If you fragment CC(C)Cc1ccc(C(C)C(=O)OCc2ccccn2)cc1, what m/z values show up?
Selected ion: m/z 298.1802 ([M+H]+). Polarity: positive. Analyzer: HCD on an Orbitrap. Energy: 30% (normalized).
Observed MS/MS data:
110.060 [53]
119.085 [2]
161.133 [100]
